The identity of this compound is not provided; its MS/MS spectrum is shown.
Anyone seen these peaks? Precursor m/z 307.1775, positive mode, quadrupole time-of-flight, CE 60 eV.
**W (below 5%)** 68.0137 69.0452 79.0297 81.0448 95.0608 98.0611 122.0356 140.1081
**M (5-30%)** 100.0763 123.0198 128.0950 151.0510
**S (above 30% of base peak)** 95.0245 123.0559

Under [M+H]+, neutral M equals 307.1775 - 1.0073 = 306.1702 Da.
Tolerance 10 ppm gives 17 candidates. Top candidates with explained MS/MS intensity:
C15H22N4O3 +3.4 ppm, 100%
C9H23N8O2P +6.7 ppm, 86%
C10H20F2N8O -8.5 ppm, 86%
C20H22N2O -9.8 ppm, 86%
Peak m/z 123.0198 is consistent with C5H3N2O2+, a subformula of C15H22N4O3 but not of C20H22N2O.
Looks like C15H22N4O3 is the answer: fragments fit, +3.4 ppm, RDBE 7.
Subformula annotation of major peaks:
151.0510 C7H7N2O2+, loss of C8H16N2O
128.0950 C6H12N2O+, loss of C9H11N2O2
123.0559 C6H7N2O+, loss of C9H16N2O2
123.0198 C5H3N2O2+, loss of C10H20N2O
100.0763 C5H10NO+, loss of C10H13N3O2; methylene-morpholinium
95.0608 C5H7N2+, loss of C10H16N2O3
95.0245 C4H3N2O+, loss of C11H20N2O2
81.0448 C4H5N2+, loss of C11H18N2O3
68.0137 C3H2NO+, loss of C12H21N3O2
Q: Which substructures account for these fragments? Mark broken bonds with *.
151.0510 *C(=O)c1cnc(OCC)cn1
123.0559 *c1cnc(OCC)cn1
123.0198 *Oc1cnc(C(*)=O)cn1
100.0763 *C(*)N1CCOCC1
Our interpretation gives 4-[1-(5-ethoxypyrazine-2-carbonyl)pyrrolidin-3-yl]morpholine (C15H22N4O3): C1CN(C2CCN(C(=O)c3cnc(OCC)cn3)C2)CCO1
